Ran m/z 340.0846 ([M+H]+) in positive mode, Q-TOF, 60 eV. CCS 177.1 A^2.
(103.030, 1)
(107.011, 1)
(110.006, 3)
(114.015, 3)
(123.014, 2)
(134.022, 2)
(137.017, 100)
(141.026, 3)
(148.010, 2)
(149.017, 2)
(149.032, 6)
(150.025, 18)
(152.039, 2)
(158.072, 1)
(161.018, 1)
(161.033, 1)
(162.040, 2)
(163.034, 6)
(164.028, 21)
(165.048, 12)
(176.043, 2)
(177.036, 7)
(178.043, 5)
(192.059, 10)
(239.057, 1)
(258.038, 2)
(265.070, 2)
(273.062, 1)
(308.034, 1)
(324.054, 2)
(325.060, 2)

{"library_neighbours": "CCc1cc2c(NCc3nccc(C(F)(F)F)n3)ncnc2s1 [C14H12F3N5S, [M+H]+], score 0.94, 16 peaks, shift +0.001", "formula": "C14H12F3N5S", "precursor_ion": "C14H13F3N5S+", "fragments": "192.059 C9H10N3S+, 165.048 C8H9N2S+, 164.028 C7H6N3S+, 149.032 C5H4F3N2+, 137.017 C6H5N2S+", "smiles": "CCc1cc2c(NCc3ncc(C(F)(F)F)cn3)ncnc2s1"}
